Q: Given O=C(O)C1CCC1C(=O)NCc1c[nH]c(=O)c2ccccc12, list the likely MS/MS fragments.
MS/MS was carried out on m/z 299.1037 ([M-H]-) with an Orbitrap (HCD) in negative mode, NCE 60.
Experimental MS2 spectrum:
{"peaks": [[41.003, 5], [41.998, 71], [52.019, 3], [67.019, 5], [70.030, 5], [71.014, 11], [80.050, 2], [81.035, 91], [96.993, 5], [98.061, 28], [124.041, 11], [125.025, 30], [142.051, 56], [143.035, 100]]}
